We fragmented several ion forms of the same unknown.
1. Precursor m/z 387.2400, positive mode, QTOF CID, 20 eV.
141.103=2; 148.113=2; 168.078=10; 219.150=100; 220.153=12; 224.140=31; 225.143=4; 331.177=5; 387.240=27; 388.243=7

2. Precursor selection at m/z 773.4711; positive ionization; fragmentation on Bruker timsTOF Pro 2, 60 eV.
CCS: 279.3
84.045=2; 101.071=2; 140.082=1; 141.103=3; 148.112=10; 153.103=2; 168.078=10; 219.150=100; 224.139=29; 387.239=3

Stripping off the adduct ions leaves 386.2327 from 387.2400 as [M+H]+; 386.2319 from 773.4711 as [2M+H]+.
Molecular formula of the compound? C21H30N4O3
Fragmentation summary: from the [M+H]+ precursor, 331.177 C17H23N4O3+; 224.140 C11H18N3O2+; 219.150 C13H19N2O+; 168.078 C7H10N3O2+
Assigned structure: Cc1cc(C)c(NC(=O)CN(C)CC(=O)Nc2cc(C(C)(C)C)no2)c(C)c1
Identified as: N-(3-tert-butyl-1,2-oxazol-5-yl)-2-[methyl({[(2,4,6-trimethylphenyl)carbamoyl]methyl})amino]acetamide
